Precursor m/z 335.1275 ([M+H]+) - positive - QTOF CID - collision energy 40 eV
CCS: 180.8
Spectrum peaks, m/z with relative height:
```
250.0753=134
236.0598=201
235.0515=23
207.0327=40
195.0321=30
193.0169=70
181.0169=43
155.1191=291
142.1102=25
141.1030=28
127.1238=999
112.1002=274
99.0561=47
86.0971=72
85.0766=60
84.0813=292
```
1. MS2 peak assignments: 155.1191 C8H15N2O+; 127.1238 C7H15N2+; 84.0813 C5H10N+
2. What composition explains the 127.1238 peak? C7H15N2+
3. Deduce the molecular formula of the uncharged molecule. C16H19ClN4O2
4. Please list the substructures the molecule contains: lactam, tertiary amine, benzene ring, piperazine, pyrimidine, aryl chloride
5. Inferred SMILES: CC(C)N1CCN(Cc2nc3ccc(Cl)cc3c(=O)[nH]2)CC1=O
